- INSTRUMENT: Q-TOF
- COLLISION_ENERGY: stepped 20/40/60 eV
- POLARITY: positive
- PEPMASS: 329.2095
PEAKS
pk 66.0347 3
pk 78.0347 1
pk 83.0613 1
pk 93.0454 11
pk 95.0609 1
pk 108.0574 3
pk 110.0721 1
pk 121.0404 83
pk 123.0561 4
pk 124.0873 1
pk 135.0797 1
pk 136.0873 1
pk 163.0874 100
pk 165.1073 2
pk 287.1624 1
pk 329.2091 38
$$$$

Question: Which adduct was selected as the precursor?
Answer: [M+H]+
Question: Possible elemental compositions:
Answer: C9H26ClFN10 (+2.4 ppm), C17H24N6O (+3.2 ppm), C12H24F4N6 (+7.2 ppm); 24 CHNOPSFCl formulas within 10 ppm
Question: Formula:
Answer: C17H24N6O
Question: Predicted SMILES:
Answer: CC(C)Nc1ccc(C(=O)N2CCN(c3cnn(C)c3)CC2)cn1
